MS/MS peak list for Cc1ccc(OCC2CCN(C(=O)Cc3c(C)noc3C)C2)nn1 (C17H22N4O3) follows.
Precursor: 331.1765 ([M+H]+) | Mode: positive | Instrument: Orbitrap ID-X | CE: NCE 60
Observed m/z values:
strong (>30%): 84.080 [C5H10N+]
medium (5-30%): 55.054 [C4H7+] 56.049 [C3H6N+] 67.054 [C5H7+] 68.049 [C4H6N+] 110.060 [C6H8NO+] 111.055 [C5H7N2O+]
weak (<5%): 42.034 [C2H4N+] 82.065 [C5H8N+]
